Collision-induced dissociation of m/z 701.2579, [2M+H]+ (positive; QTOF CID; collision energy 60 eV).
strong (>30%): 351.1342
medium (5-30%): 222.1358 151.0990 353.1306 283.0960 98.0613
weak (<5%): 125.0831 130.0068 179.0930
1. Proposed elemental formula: C15H19ClN6O2
2. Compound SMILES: Cc1nnc2n1CC(C(=O)NCCOc1cncc(Cl)c1)N(C)C2
